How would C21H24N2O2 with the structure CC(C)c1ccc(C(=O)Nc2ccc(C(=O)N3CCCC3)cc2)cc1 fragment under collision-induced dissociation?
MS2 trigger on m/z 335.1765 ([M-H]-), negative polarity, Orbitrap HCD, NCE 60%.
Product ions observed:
BEGIN PEAKS
41.9980 -- 57
92.0499 -- 35
319.1437 -- 100
335.1756 -- 70
END PEAKS
